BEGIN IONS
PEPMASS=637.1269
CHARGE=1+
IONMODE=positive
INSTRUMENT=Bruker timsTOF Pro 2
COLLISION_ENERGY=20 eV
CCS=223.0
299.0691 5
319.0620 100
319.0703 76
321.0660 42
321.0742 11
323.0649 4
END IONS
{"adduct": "[2M+H]+", "formula": "C13H13ClF2N2O3"}
